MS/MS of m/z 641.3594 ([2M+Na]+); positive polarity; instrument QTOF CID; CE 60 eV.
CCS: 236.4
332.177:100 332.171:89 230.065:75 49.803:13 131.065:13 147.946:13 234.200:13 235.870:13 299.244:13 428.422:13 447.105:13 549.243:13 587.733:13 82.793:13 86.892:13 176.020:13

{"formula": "C16H24FN3O2"}
